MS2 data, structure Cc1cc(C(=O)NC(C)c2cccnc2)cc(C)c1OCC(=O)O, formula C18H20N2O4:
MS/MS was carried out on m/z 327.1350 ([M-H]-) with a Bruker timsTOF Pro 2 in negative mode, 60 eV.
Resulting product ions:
above 30% of base peak: m/z 120.058,121.066
5-30%: m/z 146.061
below 5%: m/z 148.053
